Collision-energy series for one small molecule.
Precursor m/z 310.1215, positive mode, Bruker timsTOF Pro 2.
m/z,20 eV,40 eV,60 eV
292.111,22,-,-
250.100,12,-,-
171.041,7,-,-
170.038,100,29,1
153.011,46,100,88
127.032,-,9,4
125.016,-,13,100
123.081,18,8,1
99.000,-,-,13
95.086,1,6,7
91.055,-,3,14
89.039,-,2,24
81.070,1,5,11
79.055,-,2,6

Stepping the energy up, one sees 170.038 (C8H9ClNO+) lose its lead to 125.016 (C7H6Cl+).
Which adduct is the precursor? [M+H]+. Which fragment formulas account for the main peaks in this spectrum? 292.111 C16H19ClNO2+, 250.100 C14H17ClNO+, 170.038 C8H9ClNO+, 153.011 C8H6ClO+, 125.016 C7H6Cl+, 123.081 C8H11O+, 91.055 C7H7+, 89.039 C7H5+. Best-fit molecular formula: C16H20ClNO3. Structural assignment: Cc1ccc(C(=O)NC2(CC(=O)O)CCCCC2)c(Cl)c1.
